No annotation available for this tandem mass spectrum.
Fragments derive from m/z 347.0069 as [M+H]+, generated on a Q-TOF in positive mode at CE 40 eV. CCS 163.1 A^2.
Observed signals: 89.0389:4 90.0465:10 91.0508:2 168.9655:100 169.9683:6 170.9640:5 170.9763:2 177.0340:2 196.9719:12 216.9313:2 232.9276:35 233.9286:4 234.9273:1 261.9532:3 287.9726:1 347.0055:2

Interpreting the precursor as [M+H]+ gives M = 347.0069 - 1.0073, i.e. 345.9996 Da.
Elemental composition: C12H15BrN2O3S, +2.7 ppm, RDBE 6.
Here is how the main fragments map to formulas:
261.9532 C8H9BrNO2S+, loss of C4H7NO
232.9276 C7H6BrO2S+, loss of C5H10N2O
168.9655 C7H6Br+, loss of C5H10N2O3S
90.0465 C7H6+, loss of C5H10BrN2O3S
89.0389 C7H5+, loss of C5H11BrN2O3S
Structural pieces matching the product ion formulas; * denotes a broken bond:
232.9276 *S(=O)(=O)c1cccc(C)c1Br
168.9655 *c1cccc(C)c1Br
90.0465 *c1cccc(C)c1*
89.0389 *c1cccc(C)c1*
These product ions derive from CC(=O)NC1CN(S(=O)(=O)c2cccc(C)c2Br)C1, molecular formula C12H15BrN2O3S.
